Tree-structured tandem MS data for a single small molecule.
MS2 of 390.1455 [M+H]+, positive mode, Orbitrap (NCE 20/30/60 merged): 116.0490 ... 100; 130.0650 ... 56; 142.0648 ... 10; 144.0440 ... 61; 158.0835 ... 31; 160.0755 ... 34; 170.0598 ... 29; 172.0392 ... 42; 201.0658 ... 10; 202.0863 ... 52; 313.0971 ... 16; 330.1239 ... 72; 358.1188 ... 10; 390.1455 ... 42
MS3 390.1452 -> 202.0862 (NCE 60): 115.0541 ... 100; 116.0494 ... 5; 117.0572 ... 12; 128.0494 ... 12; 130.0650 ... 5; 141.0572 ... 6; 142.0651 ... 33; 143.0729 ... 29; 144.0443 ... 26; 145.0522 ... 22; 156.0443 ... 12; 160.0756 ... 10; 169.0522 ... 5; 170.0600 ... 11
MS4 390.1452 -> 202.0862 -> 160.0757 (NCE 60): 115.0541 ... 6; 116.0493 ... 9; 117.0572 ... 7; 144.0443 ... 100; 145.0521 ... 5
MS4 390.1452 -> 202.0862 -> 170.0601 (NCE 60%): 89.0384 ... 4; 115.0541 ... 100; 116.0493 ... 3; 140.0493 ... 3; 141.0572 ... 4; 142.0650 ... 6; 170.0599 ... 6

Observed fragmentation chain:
C22H20N3O4+ -(C10H8N2O2)-> C12H12NO2+ -(C2H2O)-> C10H10NO+
C22H20N3O4+ -(C10H8N2O2)-> C12H12NO2+ -(CH4O)-> C11H8NO+
Question: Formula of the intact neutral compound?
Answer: C22H19N3O4
Question: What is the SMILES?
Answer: c1[nH]c2ccccc2c1CC(NC(=O)c1cc(=O)[nH]c2ccccc12)C(=O)OC
